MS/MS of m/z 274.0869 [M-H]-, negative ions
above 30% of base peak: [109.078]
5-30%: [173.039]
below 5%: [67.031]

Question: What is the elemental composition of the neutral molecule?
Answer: C10H17N3O4S
Question: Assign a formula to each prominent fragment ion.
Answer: 173.039 C6H9N2O2S-, 109.078 C6H9N2-, 67.031 C3H3N2-
Question: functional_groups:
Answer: carboxylic acid, sulfonamide, pyrazole
Question: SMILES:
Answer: CC(C(=O)O)N(C)S(=O)(=O)c1cnn(C(C)C)c1
Question: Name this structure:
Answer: (2S)-2-[N-methyl-1-(propan-2-yl)-1H-pyrazole-4-sulfonamido]propanoic acid
Question: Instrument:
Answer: Bruker timsTOF Pro 2
Question: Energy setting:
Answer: 40 eV
Question: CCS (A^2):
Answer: 160.3
